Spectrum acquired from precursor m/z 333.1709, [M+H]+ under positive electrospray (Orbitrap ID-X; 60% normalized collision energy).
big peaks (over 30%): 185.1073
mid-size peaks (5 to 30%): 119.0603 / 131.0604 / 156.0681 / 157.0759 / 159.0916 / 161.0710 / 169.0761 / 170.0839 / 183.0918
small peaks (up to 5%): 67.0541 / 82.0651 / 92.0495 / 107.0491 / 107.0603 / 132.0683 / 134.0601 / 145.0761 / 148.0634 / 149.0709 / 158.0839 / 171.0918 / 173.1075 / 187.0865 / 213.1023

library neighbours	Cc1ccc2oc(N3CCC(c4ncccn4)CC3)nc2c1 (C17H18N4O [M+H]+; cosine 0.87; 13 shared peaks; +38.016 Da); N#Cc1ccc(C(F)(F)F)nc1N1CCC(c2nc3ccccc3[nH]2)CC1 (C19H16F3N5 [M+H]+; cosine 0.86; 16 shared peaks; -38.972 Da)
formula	C20H20N4O
smiles	Cc1ccc2oc(N3CCC(c4nc5ccccc5[nH]4)CC3)nc2c1
